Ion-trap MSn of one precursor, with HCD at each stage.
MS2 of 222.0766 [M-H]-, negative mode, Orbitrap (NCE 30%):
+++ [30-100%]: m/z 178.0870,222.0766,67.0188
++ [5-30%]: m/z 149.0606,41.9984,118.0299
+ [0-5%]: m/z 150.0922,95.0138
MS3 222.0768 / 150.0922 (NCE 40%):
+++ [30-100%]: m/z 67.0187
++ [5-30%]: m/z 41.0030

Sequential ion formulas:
C11H12NO4-, minus C2O3 gives C9H12NO-
Formula	C11H13NO4
Smiles	O=C(O)C1CCN(C(=O)c2ccco2)CC1
